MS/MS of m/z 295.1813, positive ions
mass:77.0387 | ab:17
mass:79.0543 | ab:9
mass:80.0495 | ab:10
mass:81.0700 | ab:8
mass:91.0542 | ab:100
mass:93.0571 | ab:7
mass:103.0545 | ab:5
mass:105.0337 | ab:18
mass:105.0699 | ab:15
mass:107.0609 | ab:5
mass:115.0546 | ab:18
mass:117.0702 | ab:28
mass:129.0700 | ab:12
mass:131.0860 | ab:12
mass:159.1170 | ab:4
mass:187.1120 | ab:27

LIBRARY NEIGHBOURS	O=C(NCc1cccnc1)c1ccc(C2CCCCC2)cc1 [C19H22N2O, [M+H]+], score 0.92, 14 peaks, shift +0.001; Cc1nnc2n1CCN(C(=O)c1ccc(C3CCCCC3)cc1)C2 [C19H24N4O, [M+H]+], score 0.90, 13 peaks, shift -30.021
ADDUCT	[M+H]+
FORMULA	C19H22N2O
FRAGMENTS	187.1120 C13H15O+, 117.0702 C9H9+, 115.0546 C9H7+, 105.0337 C7H5O+, 91.0542 C7H7+
SMILES	O=C(NCc1ccncc1)c1ccc(C2CCCCC2)cc1
INSTRUMENT	Bruker timsTOF Pro 2
COLLISION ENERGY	60 eV
CCS	187.9
